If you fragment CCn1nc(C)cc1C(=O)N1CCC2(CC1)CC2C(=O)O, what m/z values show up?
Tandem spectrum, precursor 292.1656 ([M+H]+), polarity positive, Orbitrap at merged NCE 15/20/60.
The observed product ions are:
[
mz[292.166]=100
mz[137.071]=7
mz[127.050]=86
mz[109.039]=34
mz[95.049]=3
mz[93.069]=4
mz[91.054]=3
mz[53.038]=4
]
